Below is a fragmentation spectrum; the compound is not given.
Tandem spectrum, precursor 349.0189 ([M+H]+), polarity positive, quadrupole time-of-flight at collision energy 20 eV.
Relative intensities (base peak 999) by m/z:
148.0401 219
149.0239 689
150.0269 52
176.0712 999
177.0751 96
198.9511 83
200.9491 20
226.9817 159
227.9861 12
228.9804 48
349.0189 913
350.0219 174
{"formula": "C15H13BrN2O3", "smiles": "CCN(C(=O)c1cccc2c1OCO2)c1ccc(Br)cn1"}
